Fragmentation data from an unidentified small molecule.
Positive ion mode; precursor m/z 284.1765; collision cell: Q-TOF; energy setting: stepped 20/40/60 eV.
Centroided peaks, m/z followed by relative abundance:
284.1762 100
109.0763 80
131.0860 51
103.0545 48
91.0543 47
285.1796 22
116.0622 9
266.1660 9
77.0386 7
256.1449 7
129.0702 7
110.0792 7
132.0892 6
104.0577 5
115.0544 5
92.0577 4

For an [M+H]+ ion, the uncharged species has mass 284.1765 - 1.0073 = 283.1692 Da.
A 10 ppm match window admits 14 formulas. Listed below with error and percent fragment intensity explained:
C14H22FN3O2 -1.3 ppm, 79%
C17H21N3O +2.7 ppm, 86%
C10H18FN9 +8.1 ppm, 81%
C14H25N3OS -9.2 ppm, 77%
No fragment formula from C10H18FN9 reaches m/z 266.1660, yet C17H21N3O explains it as C17H20N3+.
Going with C17H21N3O here - most fragments fit it, +2.7 ppm off, RDBE 9.
The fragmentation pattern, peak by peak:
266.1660 C17H20N3+, loss of water (H2O)
256.1449 C15H18N3O+, loss of ethylene (C2H4)
131.0860 C10H11+, loss of C7H11N3O
129.0702 C10H9+, loss of C7H13N3O
116.0622 C9H8+, loss of C8H14N3O
109.0763 C6H9N2+, loss of C11H13NO
103.0545 C8H7+, loss of C9H15N3O
91.0543 C7H7+, loss of C10H15N3O
77.0386 C6H5+, loss of C11H17N3O; phenyl
Fragment-to-structure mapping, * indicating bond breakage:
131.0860 *C1(c2ccccc2)CCC1
129.0702 *C1(c2ccccc2)CCC1
109.0763 *CCc1nccn1C
77.0386 *c1ccccc1
Structure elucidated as Cn1ccnc1CCNC(=O)C1(c2ccccc2)CCC1; its formula is C17H21N3O.
